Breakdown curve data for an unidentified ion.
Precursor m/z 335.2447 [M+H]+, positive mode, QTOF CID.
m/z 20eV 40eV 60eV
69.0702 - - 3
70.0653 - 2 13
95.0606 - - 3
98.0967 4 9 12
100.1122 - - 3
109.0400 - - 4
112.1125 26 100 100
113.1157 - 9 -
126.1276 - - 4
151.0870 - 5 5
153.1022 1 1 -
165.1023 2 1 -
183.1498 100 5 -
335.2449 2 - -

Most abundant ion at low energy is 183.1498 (C10H19N2O+); at high energy it is 112.1125 (C7H14N+).
{"fragments": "183.1498 C10H19N2O+; 112.1125 C7H14N+; 98.0967 C6H12N+; 70.0653 C4H8N+", "formula": "C18H30N4O2", "smiles": "CC1CCN(C(=O)C(C)NCC2CCOC2c2cnn(C)c2)CC1"}
